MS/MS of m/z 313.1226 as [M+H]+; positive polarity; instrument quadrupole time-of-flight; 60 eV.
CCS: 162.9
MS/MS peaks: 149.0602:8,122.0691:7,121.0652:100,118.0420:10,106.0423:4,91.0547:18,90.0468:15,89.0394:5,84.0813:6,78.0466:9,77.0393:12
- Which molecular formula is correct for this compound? C14H20N2O4S
- Best-matching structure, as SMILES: COC(=O)c1ccc(CNS(=O)(=O)N2CCCCC2)cc1
